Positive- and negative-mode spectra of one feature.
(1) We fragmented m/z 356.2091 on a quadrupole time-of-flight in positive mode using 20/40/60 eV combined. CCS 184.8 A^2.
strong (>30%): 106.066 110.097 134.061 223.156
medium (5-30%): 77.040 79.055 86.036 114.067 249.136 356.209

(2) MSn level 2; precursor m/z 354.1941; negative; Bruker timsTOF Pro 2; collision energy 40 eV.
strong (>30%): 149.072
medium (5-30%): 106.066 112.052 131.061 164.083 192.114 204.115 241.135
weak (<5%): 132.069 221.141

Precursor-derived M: 355.2018 from 356.2091 as [M+H]+; 355.2014 from 354.1941 as [M-H]-.
Formula:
C19H25N5O2
Determine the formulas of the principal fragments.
from the [M-H]- precursor, 241.135 C15H17N2O-; 164.083 C8H10N3O-; 149.072 C8H9N2O-; 131.061 C8H7N2-; 112.052 C4H6N3O-
Propose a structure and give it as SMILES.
CCn1c(C2C(C3CC3)CCN2C(=O)c2[nH]ccc2C2CC2)n[nH]c1=O
